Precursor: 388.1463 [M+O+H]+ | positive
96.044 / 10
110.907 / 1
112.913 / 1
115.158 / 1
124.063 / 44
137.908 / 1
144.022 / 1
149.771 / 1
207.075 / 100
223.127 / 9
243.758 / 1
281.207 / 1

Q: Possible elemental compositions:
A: C14H24ClF6NO (-2.6 ppm), C17H20F3N3O3 (-4.2 ppm), C9H22ClF4N7O2 (-5.0 ppm); 78 CHNOPSFCl formulas within 10 ppm
Q: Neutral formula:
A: C17H20F3N3O3
Q: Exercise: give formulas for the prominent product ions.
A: 207.075 C8H10F3N2O+; 124.063 C6H8N2O+; 96.044 C5H6NO+
Q: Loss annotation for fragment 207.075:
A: C9H11NO3
Q: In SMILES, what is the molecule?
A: Cc1nn(C)c(OCC(F)(F)F)c1CN(C)Cc1ccc2c(c1)OCO2
Q: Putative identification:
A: [(1,3-dioxaindan-5-yl)methyl]({[1,3-dimethyl-5-(2,2,2-trifluoroethoxy)-1H-pyrazol-4-yl]methyl})methylamine
Q: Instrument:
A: Bruker timsTOF Pro 2
Q: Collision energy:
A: 40 eV
Q: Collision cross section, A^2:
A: 181.5
